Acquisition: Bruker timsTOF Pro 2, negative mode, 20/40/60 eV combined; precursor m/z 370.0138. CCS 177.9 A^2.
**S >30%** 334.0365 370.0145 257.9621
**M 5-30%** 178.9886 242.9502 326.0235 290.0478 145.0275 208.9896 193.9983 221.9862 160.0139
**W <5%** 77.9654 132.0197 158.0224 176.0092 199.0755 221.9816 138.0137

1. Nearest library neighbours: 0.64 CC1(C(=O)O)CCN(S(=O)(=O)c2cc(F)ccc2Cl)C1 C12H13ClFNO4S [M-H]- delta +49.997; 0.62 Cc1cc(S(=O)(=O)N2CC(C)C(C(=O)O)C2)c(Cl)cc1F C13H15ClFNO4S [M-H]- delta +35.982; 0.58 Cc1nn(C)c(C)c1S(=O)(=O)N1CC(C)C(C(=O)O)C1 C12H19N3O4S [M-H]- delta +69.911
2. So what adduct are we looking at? [M-H]-
3. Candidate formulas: C13H13ClF3NO4S (+1.3 ppm), C8H17Cl2F2N5OS2 (-2.4 ppm), C12H11ClFN7S2 (+5.6 ppm); 161 CHNOPSFCl formulas within 10 ppm
4. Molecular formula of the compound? C13H13ClF3NO4S
5. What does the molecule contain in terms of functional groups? carboxylic acid, sulfonamide, benzene ring, piperidine, trifluoromethyl, aryl chloride
6. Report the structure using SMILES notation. O=C(O)C1CCN(S(=O)(=O)c2cc(C(F)(F)F)ccc2Cl)CC1
7. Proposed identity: 1-[2-chloro-5-(trifluoromethyl)benzenesulfonyl]piperidine-4-carboxylic acid
